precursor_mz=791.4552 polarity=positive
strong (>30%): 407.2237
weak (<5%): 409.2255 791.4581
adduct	[2M+Na]+
formula	C22H29FN4O
instrument	Bruker timsTOF Pro 2
collision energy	20 eV
ccs	279.3
